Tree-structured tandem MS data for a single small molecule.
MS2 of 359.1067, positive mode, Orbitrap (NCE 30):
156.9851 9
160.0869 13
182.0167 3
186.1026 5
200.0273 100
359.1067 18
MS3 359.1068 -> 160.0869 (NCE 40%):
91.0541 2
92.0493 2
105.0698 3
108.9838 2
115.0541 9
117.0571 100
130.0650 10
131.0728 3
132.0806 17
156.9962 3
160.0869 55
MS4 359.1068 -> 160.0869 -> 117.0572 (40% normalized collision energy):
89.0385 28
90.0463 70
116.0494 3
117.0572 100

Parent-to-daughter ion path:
C18H17ClFN4O+ -(C9H7ClFNO)-> C9H10N3+ -(CH3N2)-> C8H7N+
ADDUCT	[M+H]+
FORMULA	C18H16ClFN4O
SMILES	Cc1cc(-c2cccnc2)nn1CCNC(=O)c1c(F)cccc1Cl
